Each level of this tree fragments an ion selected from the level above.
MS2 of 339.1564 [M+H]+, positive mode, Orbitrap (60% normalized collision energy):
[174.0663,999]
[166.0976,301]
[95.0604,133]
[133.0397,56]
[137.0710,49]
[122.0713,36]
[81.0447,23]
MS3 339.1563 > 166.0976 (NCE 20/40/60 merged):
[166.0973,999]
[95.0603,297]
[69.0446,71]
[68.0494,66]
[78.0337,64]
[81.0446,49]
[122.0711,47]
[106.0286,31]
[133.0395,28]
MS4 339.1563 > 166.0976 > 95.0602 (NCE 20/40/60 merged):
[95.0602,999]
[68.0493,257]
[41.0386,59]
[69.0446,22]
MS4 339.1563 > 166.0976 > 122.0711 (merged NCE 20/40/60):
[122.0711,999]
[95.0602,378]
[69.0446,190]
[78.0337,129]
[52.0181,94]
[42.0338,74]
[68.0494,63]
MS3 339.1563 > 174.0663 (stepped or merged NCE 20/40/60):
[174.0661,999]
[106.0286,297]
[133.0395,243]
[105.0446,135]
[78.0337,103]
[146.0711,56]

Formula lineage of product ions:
C17H19N6O2+ -(C9H7N3O)-> C8H12N3O+ -(C2H4O)-> C6H8N3+
C17H19N6O2+ -(C8H11N3O)-> C9H8N3O+
{"formula": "C17H18N6O2", "name": "N-(2-methyl-1H-1,3-benzodiazol-5-yl)-6-(morpholin-4-yl)pyrimidine-4-carboxamide", "smiles": "Cc1nc2ccc(NC(=O)c3cc(N4CCOCC4)ncn3)cc2[nH]1"}
